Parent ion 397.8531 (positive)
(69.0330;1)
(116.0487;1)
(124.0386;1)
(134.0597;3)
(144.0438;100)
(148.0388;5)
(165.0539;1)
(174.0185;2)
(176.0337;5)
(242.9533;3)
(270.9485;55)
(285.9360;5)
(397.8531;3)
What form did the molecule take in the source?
[M+H]+
Exact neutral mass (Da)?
396.8461
What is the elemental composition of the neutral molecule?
C9H5I2NO
Write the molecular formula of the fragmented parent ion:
C9H6I2NO+
Structure, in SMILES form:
Oc1c(I)cc(I)c2cccnc12
Compound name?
iodoquinol
Instrument:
Orbitrap ID-X
Which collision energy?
45% (normalized)
